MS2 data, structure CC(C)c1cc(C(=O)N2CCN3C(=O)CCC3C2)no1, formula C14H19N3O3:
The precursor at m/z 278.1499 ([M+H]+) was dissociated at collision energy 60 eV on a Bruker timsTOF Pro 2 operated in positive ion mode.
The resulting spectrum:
79.055[96] C6H7+
80.051[152] C5H6N+
82.067[105] C5H8N+
97.077[106] C5H9N2+
98.061[225] C5H8NO+
125.072[142] C6H9N2O+
137.072[111] C7H9N2O+
138.056[1000] C7H8NO2+
